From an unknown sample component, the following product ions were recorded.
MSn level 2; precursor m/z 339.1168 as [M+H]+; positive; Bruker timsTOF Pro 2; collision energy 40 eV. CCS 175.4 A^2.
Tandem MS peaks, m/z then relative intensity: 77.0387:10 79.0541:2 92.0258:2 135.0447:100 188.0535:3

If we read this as [M+H]+, the neutral should be 339.1168 - 1.0073 = 338.1095 Da.
Elemental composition C19H18N2O2S (+1.8 ppm, RDBE 12), picked from 79 formulas within 10 ppm.
Fragments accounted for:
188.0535 C11H10NS+, loss of C8H9NO2
135.0447 C8H7O2+, loss of C11H12N2S; methylenedioxybenzyl or methoxybenzoyl
77.0387 C6H5+, loss of C13H14N2O2S; phenyl
Fragment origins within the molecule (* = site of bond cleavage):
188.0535 *CCCC(*)c1nc2ccccc2s1
135.0447 *C(=O)c1ccccc1OC
77.0387 *c1ccccc1*
With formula C19H18N2O2S, the structure that explains the spectrum is COc1ccccc1C(=O)N1CCCC1c1nc2ccccc2s1.
